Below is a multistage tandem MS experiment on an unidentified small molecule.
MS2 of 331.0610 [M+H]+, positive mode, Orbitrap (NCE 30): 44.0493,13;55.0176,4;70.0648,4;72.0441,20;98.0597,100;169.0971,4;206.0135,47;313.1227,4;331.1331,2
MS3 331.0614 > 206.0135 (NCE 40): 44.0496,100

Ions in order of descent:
C14H17Cl2N2O3+ -(C6H7NO2)-> C8H10Cl2NO+
- What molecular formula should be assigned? C14H16Cl2N2O3
- Tentative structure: O=C(NCCOc1cccc(Cl)c1Cl)C1CCCC(=O)N1
